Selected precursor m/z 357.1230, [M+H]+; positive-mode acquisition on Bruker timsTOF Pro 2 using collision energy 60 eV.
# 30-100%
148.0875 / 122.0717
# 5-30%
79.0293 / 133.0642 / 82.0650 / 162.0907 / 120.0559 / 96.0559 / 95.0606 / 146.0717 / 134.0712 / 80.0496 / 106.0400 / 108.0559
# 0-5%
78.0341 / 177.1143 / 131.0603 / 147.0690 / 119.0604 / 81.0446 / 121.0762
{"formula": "C17H17ClN6O", "groups": "tertiary amine; benzene ring; piperazine; pyrimidine; aryl chloride", "smiles": "O=c1[nH]c(CN2CCN(c3ncccn3)CC2)nc2cc(Cl)ccc12"}
